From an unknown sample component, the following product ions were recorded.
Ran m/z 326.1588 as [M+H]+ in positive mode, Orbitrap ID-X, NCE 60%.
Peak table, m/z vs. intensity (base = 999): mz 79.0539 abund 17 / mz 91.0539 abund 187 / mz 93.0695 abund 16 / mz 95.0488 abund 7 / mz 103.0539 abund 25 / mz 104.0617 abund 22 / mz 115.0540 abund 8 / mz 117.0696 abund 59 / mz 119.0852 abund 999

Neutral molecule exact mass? 325.1514. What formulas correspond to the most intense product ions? 119.0852 C9H11+, 117.0696 C9H9+, 91.0539 C7H7+. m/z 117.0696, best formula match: C9H9+. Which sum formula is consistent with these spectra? C15H18F3N5. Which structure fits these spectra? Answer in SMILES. Cc1cccc(C)c1Cn1nnc(C2(C(F)(F)F)CCCN2)n1.
